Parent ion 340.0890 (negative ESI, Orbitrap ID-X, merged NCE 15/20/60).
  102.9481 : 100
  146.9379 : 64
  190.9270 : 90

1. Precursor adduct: [M+Cl]-
2. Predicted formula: C15H19N3O2S
